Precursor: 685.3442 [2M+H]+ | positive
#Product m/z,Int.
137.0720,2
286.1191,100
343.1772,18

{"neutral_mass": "342.1692", "formula": "C18H22N4O3", "fragments": "343.1772 C18H23N4O3+, 286.1191 C15H16N3O3+", "smiles": "c1c(C(=O)Nc2ccc(OC)cc2C(=O)NC2CC2)n[nH]c1C(C)C", "instrument": "Bruker timsTOF Pro 2", "collision_energy": "stepped 20/40/60 eV", "ccs": "286.8"}
